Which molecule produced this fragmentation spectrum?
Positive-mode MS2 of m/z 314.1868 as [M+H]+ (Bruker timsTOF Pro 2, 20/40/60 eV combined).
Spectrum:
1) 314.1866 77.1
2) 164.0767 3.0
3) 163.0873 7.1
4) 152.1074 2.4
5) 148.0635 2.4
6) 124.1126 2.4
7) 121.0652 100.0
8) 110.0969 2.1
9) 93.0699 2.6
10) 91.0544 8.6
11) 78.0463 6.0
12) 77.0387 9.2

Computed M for [M+H]+: 314.1868 - 1.0073 = 313.1795
Filtering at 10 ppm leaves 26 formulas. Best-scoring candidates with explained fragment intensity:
C18H23N3O2 +1.6 ppm, 98%
C15H24FN3O3 -2.1 ppm, 98%
C16H28NO3P -3.7 ppm, 91%
C11H20FN9O +6.5 ppm, 98%
C15H27N3O2S -9.2 ppm, 98%
Coverage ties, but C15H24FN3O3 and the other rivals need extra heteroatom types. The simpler C18H23N3O2 is right (+1.6 ppm; RDBE 9).
Going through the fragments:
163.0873 C9H11N2O+, loss of C9H13NO
121.0652 C8H9O+, loss of C10H15N3O; methoxybenzyl
91.0544 C7H7+, loss of C11H17N3O2; benzyl/tropylium
78.0463 C6H6+, loss of C12H18N3O2
77.0387 C6H5+, loss of C12H19N3O2; phenyl
Assign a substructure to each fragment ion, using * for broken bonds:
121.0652 *Cc1ccc(OC)cc1
91.0544 *Cc1ccc(*)cc1
78.0463 *c1ccc(*)cc1
77.0387 *c1ccc(*)cc1
The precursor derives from 3-({3-[(4-methoxyphenyl)methyl]-1,2,4-oxadiazol-5-yl}methyl)-8-azabicyclo[3.2.1]octane (C18H23N3O2), SMILES COc1ccc(Cc2noc(CC3CC4CCC(C3)N4)n2)cc1.
